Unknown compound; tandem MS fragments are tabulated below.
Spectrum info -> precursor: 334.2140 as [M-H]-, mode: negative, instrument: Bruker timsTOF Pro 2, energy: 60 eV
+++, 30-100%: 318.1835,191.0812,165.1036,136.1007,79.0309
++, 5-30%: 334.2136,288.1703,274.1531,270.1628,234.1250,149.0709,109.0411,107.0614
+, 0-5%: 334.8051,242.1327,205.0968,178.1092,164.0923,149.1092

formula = C18H29N3O3
groups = amide, piperidine, pyrimidine
smiles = CCOCC1CCCN(C(=O)c2c(C)nc(C(C)(C)C)[nH]c2=O)C1
name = 2-tert-butyl-5-[3-(ethoxymethyl)piperidine-1-carbonyl]-6-methyl-3,4-dihydropyrimidin-4-one
